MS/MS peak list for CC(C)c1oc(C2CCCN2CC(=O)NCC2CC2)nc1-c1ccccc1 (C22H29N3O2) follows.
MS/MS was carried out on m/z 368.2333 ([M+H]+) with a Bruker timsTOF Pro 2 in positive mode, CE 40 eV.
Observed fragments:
above 30% of base peak	181.1340 [C10H17N2O+]
5-30%	82.0654 [C5H8N+], 84.0811 [C5H10N+]
below 5%	188.1075 [C12H14NO+], 228.1389 [C15H18NO+], 240.1391 [C16H18NO+]
